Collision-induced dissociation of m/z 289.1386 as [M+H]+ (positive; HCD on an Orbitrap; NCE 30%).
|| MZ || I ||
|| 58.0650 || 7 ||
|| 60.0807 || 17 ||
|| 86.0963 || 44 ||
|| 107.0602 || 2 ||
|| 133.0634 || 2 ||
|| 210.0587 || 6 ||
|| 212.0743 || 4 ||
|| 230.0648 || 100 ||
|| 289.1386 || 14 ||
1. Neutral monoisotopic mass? 288.1310
2. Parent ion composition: C11H16F3N6+
3. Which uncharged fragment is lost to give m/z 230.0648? C3H9N
4. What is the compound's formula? C11H15F3N6
5. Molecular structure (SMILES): CCN(C)CCNc1ccc2nnc(C(F)(F)F)n2n1
